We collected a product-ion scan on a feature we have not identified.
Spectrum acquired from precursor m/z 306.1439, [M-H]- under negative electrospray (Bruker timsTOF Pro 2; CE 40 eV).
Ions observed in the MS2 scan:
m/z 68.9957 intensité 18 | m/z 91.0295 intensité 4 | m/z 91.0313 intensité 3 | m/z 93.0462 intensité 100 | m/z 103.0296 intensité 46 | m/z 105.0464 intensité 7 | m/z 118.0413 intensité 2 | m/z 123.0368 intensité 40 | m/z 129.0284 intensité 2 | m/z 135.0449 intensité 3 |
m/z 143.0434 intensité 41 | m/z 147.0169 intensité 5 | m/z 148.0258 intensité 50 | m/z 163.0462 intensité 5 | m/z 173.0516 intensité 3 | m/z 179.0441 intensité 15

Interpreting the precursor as [M-H]- gives M = 306.1439 + 1.0073, i.e. 307.1512 Da.
Within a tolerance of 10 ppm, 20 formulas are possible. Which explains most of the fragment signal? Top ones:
C14H24F2NO2P -0.3 ppm, 79%
C13H20F3N3O2 +1.4 ppm, 85%
C11H17N9O2 +2.1 ppm, 81%
C9H22N7O3P -3.2 ppm, 64%
C16H19F2N3O +5.1 ppm, 77%
In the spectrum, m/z 68.9957 is attributed to CF3- from C13H20F3N3O2, which C11H17N9O2 cannot reproduce.
Note: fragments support C13H20F3N3O2 best. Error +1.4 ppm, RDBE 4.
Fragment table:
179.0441 C6H6F3N2O-, loss of C7H13NO
148.0258 C5H3F3N2-, loss of C8H16NO2
147.0169 C5H2F3N2-, loss of C8H17NO2
105.0464 C6H5N2-, loss of C7H14F3NO2
103.0296 C6H3N2-, loss of C7H16F3NO2
93.0462 C5H5N2-, loss of C8H14F3NO2
68.9957 CF3-, loss of C12H19N3O2
Putative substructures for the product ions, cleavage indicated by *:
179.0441 *n1cc(CCO)c(C(F)(F)F)n1
68.9957 *C(F)(F)F
It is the C13H20F3N3O2 compound drawn as FC(F)(F)c1nn(CC(=O)NC(C)(C)CC)cc1CCO.
